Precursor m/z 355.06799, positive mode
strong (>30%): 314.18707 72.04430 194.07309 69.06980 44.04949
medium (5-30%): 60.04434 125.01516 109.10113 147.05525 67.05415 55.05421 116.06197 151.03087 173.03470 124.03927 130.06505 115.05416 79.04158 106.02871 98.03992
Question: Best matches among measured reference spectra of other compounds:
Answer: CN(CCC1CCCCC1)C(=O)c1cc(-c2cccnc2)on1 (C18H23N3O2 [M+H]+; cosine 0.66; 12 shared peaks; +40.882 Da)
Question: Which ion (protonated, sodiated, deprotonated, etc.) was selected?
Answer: [M+H]+
Question: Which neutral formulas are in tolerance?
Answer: C16H16ClFN2O2S (+0.6 ppm), C11H13F3N4O4S (-0.7 ppm), C18H17Cl2FO2 (+4.9 ppm); 72 CHNOPSFCl formulas within 5 ppm
Question: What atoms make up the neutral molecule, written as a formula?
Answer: C16H16ClFN2O2S
Question: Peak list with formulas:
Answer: 194.07309 C11H13ClN+, 69.06980 C5H9+, 44.04949 C2H6N+
Question: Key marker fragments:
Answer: 125.01516 = chlorobenzyl
Question: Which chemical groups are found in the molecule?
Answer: sulfonamide, benzene ring, pyridine, pyrrolidine, aryl fluoride, aryl chloride
Question: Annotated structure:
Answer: O=S(=O)(c1cncc(F)c1)N1CCCC1Cc1ccccc1Cl
Question: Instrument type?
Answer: Orbitrap ID-X, MSn scans merged into one pseudo-MS2
Question: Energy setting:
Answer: NCE 15/20/40/60 merged
